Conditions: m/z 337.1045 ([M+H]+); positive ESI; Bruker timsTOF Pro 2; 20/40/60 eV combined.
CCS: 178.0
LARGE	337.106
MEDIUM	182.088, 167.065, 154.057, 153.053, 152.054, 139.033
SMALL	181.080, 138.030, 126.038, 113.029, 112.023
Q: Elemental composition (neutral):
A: C16H20N2O2S2
Q: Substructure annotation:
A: sulfonamide; benzene ring; thiazole
Q: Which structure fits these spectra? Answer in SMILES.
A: Cc1ccc(S(=O)(=O)N(C)C2CCCc3nc(C)sc32)cc1
